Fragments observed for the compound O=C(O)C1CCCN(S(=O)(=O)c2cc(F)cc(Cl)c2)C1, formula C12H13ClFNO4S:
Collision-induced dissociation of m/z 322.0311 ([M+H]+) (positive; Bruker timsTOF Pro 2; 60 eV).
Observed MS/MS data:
below 5%: 94.0209 [C6H3F+], 82.0656 [C5H8N+], 74.0156 [C6H2+]. 5-30%: 156.9962, 108.9839 [C6H2Cl+]. above 30% of base peak: 128.9903 [C6H3ClF+].
